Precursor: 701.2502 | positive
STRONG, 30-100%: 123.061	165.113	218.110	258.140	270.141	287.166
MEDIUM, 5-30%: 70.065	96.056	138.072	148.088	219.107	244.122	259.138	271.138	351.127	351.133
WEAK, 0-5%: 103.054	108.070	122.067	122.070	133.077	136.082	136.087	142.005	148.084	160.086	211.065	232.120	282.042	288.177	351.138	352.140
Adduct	[2M+H]+
Neutral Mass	350.1213
Formula	C16H19FN4O2S
Precursor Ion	C32H39F2N8O4S2+
Diagnostic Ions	70.065 = pyrrolinium (proline/pyrrolidine immonium)
Groups	secondary amine; sulfonamide; benzene ring; pyrrolidine; aryl fluoride
Smiles	N(c1ccc(C2CCCN2)nn1)S(=O)(=O)Cc1ccc(C)cc1F
Instrument	Bruker timsTOF Pro 2
Collision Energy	60 eV
Ccs	249.5
